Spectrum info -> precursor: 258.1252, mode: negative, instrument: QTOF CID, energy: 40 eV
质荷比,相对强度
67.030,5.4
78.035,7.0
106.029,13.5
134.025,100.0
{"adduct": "[M-H]-", "formula": "C14H17N3O2", "smiles": "CCOc1ccc(NC(=O)CCn2cccn2)cc1", "name": "N-(4-ethoxyphenyl)-3-(1H-pyrazol-1-yl)propanamide"}
